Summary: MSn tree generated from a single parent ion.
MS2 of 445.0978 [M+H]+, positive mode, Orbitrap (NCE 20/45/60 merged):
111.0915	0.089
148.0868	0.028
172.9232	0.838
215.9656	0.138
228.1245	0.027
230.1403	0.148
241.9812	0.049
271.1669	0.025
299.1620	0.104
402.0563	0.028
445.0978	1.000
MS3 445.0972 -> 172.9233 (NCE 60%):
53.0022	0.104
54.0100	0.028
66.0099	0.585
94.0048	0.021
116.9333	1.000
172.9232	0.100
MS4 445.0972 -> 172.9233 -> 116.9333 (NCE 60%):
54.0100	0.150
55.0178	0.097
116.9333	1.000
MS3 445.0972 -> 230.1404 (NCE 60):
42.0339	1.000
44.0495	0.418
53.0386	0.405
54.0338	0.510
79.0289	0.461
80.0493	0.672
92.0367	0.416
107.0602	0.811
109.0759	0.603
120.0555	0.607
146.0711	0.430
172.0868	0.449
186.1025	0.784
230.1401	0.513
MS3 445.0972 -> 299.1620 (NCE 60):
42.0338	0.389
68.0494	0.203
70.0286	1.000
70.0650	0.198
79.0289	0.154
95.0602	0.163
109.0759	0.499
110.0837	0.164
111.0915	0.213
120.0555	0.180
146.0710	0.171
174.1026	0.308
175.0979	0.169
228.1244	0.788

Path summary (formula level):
C19H22BrN6O2+ -(C14H20N6)-> C5H2BrO2+ -(C2O2)-> C3H2Br+
C19H22BrN6O2+ -(C7H6BrNO2)-> C12H16N5+
C19H22BrN6O2+ -(C4H3BrO)-> C15H19N6O+
MolecularFormula:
C19H21BrN6O2
Resolved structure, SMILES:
Cc1nn(-c2ccc(N3CCN(C(=O)c4ccc(Br)o4)CC3)nn2)c(C)c1C
